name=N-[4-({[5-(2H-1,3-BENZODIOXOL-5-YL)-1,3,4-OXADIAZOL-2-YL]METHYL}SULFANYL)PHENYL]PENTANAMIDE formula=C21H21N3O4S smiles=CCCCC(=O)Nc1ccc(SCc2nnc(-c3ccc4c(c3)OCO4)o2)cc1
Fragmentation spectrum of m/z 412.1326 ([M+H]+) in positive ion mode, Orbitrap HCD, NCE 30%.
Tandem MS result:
<pre>
> 203.0449:999
> 149.0231:363
> 147.0438:301
> 328.0746:198
> 412.1315:131
> 204.0527:86
> 394.1212:78
</pre>
